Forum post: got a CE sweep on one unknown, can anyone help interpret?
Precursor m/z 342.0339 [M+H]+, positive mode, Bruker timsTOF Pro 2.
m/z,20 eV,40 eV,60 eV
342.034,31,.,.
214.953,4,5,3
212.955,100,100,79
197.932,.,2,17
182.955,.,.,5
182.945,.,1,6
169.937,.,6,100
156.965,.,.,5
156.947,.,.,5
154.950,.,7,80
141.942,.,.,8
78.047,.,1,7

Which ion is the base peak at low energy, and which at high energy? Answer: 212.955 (C8H6BrO2+) and 169.937 (C6H3BrO+), respectively.
fragments: 212.955 C8H6BrO2+, 197.932 C7H3BrO2+, 169.937 C6H3BrO+, 154.950 C6H4Br+
formula: C14H16BrNO4
smiles: C(=O)(c1ccc(Br)cc1OC)N1CCC(C(=O)O)CC1
name: 1-(4-bromo-2-methoxybenzoyl)piperidine-4-carboxylic acid
